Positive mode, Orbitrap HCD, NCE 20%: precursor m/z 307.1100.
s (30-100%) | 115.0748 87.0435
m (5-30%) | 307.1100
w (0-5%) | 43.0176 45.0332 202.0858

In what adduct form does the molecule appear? [M+H]+
Which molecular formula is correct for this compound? C15H18N2O3S
Count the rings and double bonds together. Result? 8
Top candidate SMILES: CCOC(=O)CCCSc1nc2ccccc2c(=O)n1C
